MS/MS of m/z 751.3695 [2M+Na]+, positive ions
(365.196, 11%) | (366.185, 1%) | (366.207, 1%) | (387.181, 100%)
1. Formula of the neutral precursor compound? C21H24N4O2
2. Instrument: Bruker timsTOF Pro 2
3. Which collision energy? 20 eV
4. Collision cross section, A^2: 258.9
